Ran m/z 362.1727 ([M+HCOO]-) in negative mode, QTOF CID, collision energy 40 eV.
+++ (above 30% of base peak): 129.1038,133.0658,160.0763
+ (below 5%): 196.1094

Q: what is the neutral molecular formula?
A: C17H23N3O3
Q: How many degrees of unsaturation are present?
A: 8
Q: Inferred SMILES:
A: Cc1c(CNC(=O)NCCNC(=O)C(C)C)oc2ccccc12
Q: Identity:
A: 2-methyl-N-[2-({[(3-methyl-1-benzofuran-2-yl)methyl]carbamoyl}amino)ethyl]propanamide
